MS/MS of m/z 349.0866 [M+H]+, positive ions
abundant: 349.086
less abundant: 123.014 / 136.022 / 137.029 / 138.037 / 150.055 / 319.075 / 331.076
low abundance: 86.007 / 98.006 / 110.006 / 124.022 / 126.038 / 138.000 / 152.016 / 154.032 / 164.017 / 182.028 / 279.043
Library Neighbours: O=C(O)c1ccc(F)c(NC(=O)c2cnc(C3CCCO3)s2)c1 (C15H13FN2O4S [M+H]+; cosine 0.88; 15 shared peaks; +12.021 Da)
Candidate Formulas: C16H16N2O5S (+3.8 ppm), C16H23Cl2O2P (-5.6 ppm), C13H12N6O6 (-7.2 ppm), C10H21FN2O6S2 (-9.1 ppm); 111 CHNOPSFCl formulas within 10 ppm
Formula: C16H16N2O5S
Neutral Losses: H2O (water) to 331.076
Groups: carboxylic acid; amide; methoxy; benzene ring; thiazole
Smiles: COc1cc(C(=O)O)ccc1NC(=O)c1cnc(C2CCCO2)s1
Instrument: Bruker timsTOF Pro 2
Collision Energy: 20/40/60 eV combined
Ccs: 187.9
